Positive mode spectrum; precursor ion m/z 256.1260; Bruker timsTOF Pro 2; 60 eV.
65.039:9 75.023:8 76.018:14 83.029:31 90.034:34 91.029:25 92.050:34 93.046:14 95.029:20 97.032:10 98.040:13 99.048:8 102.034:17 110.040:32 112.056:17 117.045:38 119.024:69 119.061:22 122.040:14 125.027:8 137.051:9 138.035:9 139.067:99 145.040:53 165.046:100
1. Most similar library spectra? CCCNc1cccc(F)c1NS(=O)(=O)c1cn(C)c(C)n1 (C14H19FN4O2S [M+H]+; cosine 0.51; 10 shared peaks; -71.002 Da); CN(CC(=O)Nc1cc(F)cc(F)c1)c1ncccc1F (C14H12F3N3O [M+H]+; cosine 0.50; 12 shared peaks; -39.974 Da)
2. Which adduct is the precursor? [M+H]+
3. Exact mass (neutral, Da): 255.1183
4. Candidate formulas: C14H19ClFN (-1.1 ppm), C12H15F2N3O (+1.6 ppm), C11H20ClF2NO (-5.6 ppm), C9H22ClN3OS (+5.9 ppm), C6H18ClN7O2 (-9.1 ppm); 12 CHNOPSFCl formulas within 10 ppm
5. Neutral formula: C12H15F2N3O
6. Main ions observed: 165.046 C8H6FN2O+, 145.040 C8H5N2O+, 139.067 C7H8FN2+, 117.045 C7H5N2+, 92.050 C6H6N+
7. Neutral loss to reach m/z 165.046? C4H10FN
8. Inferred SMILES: Cc1cc(NC(=O)NC2CC2C)cnc1C(F)F
